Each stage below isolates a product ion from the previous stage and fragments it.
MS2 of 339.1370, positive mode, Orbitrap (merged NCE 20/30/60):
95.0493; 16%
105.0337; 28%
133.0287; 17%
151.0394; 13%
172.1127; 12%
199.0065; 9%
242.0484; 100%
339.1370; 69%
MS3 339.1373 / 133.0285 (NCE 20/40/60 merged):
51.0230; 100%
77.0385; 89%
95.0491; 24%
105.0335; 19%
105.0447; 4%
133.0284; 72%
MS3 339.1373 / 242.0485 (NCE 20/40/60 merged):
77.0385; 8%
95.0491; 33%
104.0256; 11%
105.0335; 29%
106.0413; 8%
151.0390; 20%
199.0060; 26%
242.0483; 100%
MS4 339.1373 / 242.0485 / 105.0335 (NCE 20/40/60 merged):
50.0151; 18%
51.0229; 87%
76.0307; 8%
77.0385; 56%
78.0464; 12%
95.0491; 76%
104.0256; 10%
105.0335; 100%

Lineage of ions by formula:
C16H23N2O4S+, minus C8H18N2O2S gives C8H5O2+
C16H23N2O4S+, minus C6H11N gives C10H12NO4S+, minus C3H7NO3S gives C7H5O+
{"adduct": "[M+H]+", "formula": "C16H22N2O4S", "smiles": "C=C1CCN(C(=O)c2ccc(OC)c(S(=O)(=O)N(C)C)c2)CC1"}
